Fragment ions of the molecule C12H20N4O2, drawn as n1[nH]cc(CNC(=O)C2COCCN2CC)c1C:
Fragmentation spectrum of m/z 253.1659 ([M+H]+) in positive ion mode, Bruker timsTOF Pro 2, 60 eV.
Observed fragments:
productMz: 66.035 ab: 5 label: C4H4N+, productMz: 68.051 ab: 12 label: C4H6N+, productMz: 84.082 ab: 95 label: C5H10N+, productMz: 85.053 ab: 6, productMz: 86.060 ab: 7 label: C4H8NO+, productMz: 86.097 ab: 28 label: C5H12N+, productMz: 95.061 ab: 76 label: C5H7N2+, productMz: 114.092 ab: 100 label: C6H12NO+
CCS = 162.3
